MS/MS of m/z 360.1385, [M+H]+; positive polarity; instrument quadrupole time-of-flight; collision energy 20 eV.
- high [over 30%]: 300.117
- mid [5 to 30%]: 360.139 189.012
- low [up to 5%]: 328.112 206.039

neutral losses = CH4O (methanol) to 328.112
formula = C18H21N3O3S
smiles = COC(=O)C1(NC(=O)c2csc(-c3ccccn3)n2)CCC(C)CC1
name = methyl 4-methyl-1-[2-(pyridin-2-yl)-1,3-thiazole-4-amido]cyclohexane-1-carboxylate
